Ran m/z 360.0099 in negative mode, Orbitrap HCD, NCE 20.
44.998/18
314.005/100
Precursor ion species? [M+HCOO]-. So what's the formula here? C12H14INO. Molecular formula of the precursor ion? C13H15INO3-. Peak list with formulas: 314.005 C12H13INO-. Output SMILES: O=C(Nc1ccc(I)cc1)C1CCCC1.
